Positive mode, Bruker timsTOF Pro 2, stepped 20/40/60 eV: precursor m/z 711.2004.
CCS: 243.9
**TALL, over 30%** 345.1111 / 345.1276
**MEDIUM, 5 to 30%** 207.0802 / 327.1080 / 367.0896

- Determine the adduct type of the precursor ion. [2M+Na]+
- Elemental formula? C14H20N2O6S
- Ion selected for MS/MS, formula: C28H40N4NaO12S2+
